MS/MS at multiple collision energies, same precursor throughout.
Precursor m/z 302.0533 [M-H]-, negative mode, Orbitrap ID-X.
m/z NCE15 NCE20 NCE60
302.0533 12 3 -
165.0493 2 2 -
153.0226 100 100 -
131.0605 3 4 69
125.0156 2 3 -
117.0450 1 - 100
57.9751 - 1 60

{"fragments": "153.0226 C7H6ClN2-; 57.9751 CNS-", "formula": "C15H14ClN3S", "smiles": "Cc1ccc(NC(=S)NN=Cc2ccccc2Cl)cc1", "name": "2-chlorobenzaldehyde N-(4-methylphenyl)thiosemicarbazone"}
